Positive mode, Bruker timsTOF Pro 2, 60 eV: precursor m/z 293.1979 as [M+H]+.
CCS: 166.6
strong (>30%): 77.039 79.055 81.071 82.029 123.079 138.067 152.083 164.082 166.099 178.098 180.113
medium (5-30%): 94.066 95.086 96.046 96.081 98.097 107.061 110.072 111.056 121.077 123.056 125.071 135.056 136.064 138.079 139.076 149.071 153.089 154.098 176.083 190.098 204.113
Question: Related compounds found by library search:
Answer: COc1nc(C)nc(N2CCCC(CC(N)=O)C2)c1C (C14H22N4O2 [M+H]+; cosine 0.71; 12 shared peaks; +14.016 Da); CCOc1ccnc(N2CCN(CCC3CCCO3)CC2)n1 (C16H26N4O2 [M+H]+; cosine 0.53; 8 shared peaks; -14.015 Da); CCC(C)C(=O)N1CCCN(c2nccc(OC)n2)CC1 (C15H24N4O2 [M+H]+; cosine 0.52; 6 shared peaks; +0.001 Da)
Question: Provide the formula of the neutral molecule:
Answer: C15H24N4O2
Question: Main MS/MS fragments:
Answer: 178.098 C9H12N3O+; 166.099 C8H12N3O+; 152.083 C7H10N3O+; 79.055 C6H7+; 77.039 C6H5+
Question: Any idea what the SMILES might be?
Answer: Cc1nc(OC)c(C)c(N2CCCC(CC(N)=O)CC2)n1
